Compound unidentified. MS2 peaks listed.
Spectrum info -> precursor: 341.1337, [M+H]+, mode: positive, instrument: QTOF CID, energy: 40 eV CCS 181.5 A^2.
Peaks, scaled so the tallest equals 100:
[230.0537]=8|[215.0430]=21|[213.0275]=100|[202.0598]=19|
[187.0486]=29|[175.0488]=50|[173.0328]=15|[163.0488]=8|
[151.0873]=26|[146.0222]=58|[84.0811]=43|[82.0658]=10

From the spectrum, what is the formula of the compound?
C14H15F3N6O
Structure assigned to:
1-{1-[5-(trifluoromethyl)pyridin-2-yl]-1H-1,2,3-triazole-4-carbonyl}piperidin-3-amine
Structural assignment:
NC1CCCN(C(=O)c2cn(-c3ccc(C(F)(F)F)cn3)nn2)C1
